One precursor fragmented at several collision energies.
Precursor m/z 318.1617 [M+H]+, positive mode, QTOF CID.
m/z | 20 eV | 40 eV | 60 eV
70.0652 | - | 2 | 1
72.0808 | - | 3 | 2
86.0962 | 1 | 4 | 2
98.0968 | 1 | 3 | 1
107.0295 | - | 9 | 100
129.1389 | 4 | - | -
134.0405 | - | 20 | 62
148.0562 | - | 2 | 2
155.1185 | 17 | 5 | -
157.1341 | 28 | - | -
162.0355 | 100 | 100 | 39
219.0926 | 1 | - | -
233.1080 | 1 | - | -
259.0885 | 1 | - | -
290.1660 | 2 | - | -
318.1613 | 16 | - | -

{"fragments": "162.0355 C9H5FNO+; 157.1341 C8H17N2O+; 155.1185 C8H15N2O+; 134.0405 C8H5FN+", "formula": "C17H20FN3O2", "smiles": "CCCN1CCCN(C(=O)c2cc3c(F)cccc3[nH]2)CC1=O"}
